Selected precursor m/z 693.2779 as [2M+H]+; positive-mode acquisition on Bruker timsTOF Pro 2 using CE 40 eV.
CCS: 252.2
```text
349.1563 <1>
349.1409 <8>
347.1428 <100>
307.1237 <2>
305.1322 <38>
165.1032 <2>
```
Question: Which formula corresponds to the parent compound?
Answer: C18H22N2O3S
Question: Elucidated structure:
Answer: CC(=O)N(C)c1cccc(NC(C)c2ccc(S(C)(=O)=O)cc2)c1
